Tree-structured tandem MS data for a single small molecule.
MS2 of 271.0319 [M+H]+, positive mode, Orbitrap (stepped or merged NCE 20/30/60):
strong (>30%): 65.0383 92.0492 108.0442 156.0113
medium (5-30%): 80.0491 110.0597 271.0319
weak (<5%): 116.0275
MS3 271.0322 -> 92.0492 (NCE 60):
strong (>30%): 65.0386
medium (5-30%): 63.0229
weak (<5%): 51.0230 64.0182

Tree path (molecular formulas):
C9H11N4O2S2+ -(C3H5N3O2S2)-> C6H6N+
Q: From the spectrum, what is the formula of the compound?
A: C9H10N4O2S2
Q: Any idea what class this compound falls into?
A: Benzenoids > Benzene and substituted derivatives > Benzenesulfonamides
Q: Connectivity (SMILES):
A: Cc1nnc(NS(=O)(=O)c2ccc(N)cc2)s1
Q: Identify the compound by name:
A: sulfamethizole
